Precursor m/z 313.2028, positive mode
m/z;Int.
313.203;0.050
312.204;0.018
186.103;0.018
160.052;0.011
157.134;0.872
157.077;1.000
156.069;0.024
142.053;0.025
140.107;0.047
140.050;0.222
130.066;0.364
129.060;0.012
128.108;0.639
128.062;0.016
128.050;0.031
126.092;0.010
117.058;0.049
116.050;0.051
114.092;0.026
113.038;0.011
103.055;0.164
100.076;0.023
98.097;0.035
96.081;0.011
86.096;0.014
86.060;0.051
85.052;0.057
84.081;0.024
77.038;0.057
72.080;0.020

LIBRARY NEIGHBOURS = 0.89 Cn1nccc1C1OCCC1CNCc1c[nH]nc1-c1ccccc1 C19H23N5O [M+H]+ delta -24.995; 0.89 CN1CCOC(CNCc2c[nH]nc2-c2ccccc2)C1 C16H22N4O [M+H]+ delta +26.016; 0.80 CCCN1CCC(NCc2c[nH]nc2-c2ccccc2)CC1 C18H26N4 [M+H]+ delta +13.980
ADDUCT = [M+H]+
FORMULA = C18H24N4O
FRAGMENTS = 157.134 C8H17N2O+, 157.077 C10H9N2+, 128.108 C7H14NO+
DIAGNOSTIC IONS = 77.038 = phenyl
NAME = [(4-cyclopropylmorpholin-2-yl)methyl][(3-phenyl-1H-pyrazol-4-yl)methyl]amine
SMILES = C1(N2CCOC(CNCc3c[nH]nc3-c3ccccc3)C2)CC1
INSTRUMENT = Bruker timsTOF Pro 2
COLLISION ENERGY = 20/40/60 eV combined
CCS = 174.6
